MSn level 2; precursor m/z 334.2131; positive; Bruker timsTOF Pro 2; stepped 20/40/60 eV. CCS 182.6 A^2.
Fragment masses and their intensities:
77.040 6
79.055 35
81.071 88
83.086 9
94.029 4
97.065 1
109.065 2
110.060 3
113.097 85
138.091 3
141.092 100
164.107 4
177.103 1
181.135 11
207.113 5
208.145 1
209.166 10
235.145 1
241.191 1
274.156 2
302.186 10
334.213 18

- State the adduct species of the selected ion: [M+H]+
- Identify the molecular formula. C18H27N3O3
- Propose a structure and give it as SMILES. COCCC1(C(=O)N2CCC(NC(=O)c3ccc[nH]3)CC2)CCC1
